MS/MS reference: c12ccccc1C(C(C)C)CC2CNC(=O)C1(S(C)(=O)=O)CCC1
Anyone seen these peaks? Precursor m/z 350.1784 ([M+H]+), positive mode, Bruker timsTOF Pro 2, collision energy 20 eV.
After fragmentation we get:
350.1786=100% <C19H28NO3S+>, 117.0704=72% <C9H9+>, 173.1331=46% <C13H17+>, 270.1856=17% <C18H24NO+>, 131.0862=15% <C10H11+>, 178.0539=10% <C6H12NO3S+>, 161.0280=2% <C6H9O3S+>
